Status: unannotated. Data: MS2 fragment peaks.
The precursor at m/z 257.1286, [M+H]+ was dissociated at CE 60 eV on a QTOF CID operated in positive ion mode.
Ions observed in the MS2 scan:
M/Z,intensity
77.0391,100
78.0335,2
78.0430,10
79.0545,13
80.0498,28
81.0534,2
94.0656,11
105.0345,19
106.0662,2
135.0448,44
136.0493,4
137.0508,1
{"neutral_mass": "256.1212", "precursor_ion": "C15H17N2O2+", "fragments": "135.0448 C8H7O2+; 80.0498 C5H6N+; 77.0391 C6H5+", "diagnostic_ions": "135.0448 = methylenedioxybenzyl or methoxybenzoyl, 77.0391 = phenyl", "formula": "C15H16N2O2", "rdbe": "9", "groups": "secondary amine; benzene ring; pyridine", "smiles": "CC(NCc1ccc2c(c1)OCO2)c1ccncc1"}
